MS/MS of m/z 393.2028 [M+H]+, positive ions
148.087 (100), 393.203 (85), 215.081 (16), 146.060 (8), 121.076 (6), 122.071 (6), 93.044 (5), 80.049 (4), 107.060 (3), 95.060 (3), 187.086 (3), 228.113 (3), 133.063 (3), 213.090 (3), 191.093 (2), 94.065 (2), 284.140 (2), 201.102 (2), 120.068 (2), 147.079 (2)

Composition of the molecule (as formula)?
C21H24N6O2
Best-matching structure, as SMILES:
CN(C(=O)c1cc(-c2cccc(OC)c2)nn1C)C1CN(c2ccc(C)nn2)C1
Instrument:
Orbitrap ID-X
CE:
merged NCE 20/45/60
